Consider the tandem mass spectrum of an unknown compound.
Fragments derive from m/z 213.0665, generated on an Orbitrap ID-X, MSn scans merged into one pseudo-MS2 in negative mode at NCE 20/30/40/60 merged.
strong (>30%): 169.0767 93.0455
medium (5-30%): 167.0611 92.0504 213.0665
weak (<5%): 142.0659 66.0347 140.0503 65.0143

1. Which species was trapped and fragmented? [M-H]-
2. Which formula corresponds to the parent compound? C12H10N2O2
3. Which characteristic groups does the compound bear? carboxylic acid; aniline nitrogen; benzene ring; pyridine
4. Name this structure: 3-[(pyridin-4-yl)amino]benzoic acid
5. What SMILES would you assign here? O=C(O)c1cccc(Nc2ccncc2)c1
